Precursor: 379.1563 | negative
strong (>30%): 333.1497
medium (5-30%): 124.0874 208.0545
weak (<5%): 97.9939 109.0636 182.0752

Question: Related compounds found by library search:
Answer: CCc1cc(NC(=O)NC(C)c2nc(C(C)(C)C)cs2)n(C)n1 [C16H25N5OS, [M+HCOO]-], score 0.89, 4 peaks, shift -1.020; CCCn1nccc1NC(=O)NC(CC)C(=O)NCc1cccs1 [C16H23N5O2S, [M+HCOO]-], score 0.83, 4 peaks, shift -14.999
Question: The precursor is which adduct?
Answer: [M+HCOO]-
Question: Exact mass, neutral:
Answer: 334.1576
Question: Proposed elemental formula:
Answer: C15H22N6OS
Question: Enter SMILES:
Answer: CCc1nn(C)cc1NC(=O)NC1CCN(c2nccs2)CC1
Question: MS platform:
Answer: Bruker timsTOF Pro 2
Question: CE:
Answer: 20/40/60 eV combined
Question: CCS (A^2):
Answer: 210.2
